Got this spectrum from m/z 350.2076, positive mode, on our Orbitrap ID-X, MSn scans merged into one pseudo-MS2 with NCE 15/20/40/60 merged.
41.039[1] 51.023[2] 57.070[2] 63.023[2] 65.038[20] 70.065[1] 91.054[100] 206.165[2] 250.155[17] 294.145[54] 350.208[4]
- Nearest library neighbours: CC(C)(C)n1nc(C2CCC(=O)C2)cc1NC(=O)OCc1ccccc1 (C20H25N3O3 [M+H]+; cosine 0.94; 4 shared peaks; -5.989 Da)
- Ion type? [M+H]+
- Give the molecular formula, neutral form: C18H27N3O4
- Key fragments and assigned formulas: 294.145 C14H20N3O4+, 250.155 C13H20N3O2+, 91.054 C7H7+, 65.038 C5H5+
- Is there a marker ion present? 91.054 = benzyl/tropylium; 57.070 = butyl cation
- Ring/double-bond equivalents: 7
- Which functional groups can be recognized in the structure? primary amine; carbamate; benzene ring; piperidine
- Give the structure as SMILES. CC(C)(C)OC(=O)N1CCC(NC(=O)OCc2ccccc2)C(N)C1
